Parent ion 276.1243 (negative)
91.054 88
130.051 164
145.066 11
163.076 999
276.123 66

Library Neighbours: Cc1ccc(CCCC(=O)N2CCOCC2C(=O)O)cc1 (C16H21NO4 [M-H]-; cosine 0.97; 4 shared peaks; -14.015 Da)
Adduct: [M-H]-
Formula: C15H19NO4
Smiles: O=C(O)C1COCCN1C(=O)CCCc1ccccc1
Name: 4-(4-phenylbutanoyl)morpholine-3-carboxylic acid
Instrument: Bruker timsTOF Pro 2
Collision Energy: stepped 20/40/60 eV
Ccs: 251.7
